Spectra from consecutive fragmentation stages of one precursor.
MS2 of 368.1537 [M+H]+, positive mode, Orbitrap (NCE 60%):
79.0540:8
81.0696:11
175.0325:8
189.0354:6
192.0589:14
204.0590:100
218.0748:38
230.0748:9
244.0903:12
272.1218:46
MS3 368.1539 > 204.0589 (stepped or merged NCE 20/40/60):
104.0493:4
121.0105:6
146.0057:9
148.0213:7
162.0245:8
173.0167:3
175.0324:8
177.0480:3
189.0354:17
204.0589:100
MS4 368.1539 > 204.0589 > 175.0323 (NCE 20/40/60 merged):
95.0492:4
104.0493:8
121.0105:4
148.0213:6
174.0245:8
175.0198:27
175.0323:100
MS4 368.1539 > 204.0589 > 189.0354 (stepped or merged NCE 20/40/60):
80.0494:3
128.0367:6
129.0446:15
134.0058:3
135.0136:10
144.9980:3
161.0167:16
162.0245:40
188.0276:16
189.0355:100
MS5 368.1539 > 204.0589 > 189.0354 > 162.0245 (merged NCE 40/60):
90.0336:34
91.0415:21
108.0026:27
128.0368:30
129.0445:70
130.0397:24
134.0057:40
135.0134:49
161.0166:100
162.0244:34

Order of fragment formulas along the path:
C19H22N5OS+ -(C9H12N2O)-> C10H10N3S+ -(CH3N)-> C9H7N2S+
C19H22N5OS+ -(C9H12N2O)-> C10H10N3S+ -(CH3)-> C9H7N3S+ -(CHN)-> C8H6N2S+
formula	C19H21N5OS
smiles	O(CC1CCN(c2ncnc3sc4c(c23)CCC4)CC1)c1cnccn1
